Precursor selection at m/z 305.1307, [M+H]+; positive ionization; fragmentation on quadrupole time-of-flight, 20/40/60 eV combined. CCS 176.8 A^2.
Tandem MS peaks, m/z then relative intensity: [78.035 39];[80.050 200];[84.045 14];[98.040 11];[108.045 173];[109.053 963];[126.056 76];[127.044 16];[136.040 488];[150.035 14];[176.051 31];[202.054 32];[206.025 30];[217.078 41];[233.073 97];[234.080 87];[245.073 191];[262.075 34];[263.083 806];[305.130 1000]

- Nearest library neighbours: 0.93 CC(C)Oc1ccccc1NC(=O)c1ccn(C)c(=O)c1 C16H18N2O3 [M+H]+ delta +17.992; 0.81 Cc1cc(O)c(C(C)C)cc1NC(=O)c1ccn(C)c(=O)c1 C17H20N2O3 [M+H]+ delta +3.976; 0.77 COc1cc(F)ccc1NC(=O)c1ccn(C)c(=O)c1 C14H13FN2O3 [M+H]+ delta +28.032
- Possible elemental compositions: C16H17FN2O3 (+3.6 ppm), C16H20N2O2S (-3.7 ppm), C16H17F5 (-5.3 ppm); 44 CHNOPSFCl formulas within 10 ppm
- Elemental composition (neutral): C16H17FN2O3
- Mass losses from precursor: C3H6 (propene) to 263.083
- What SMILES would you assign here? CC(C)Oc1cc(F)ccc1NC(=O)c1ccn(C)c(=O)c1
